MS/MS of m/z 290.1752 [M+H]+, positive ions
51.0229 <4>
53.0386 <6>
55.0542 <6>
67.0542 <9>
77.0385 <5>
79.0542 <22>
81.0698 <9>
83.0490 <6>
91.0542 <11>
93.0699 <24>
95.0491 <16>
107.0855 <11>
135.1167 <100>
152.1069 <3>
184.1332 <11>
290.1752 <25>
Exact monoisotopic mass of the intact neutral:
289.1678
Formula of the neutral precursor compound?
C17H23NO3
Precursor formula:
C17H24NO3+
Major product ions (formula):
135.1167 C10H15+, 107.0855 C8H11+, 95.0491 C6H7O+, 93.0699 C7H9+, 83.0490 C5H7O+, 81.0698 C6H9+, 79.0542 C6H7+, 67.0542 C5H7+
Structure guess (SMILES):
COCc1ccc(C(=O)NC23CC4CC(CC(C4)C2)C3)o1
MS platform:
Orbitrap ID-X, MSn scans merged into one pseudo-MS2
Energy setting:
merged NCE 20/30/40/60
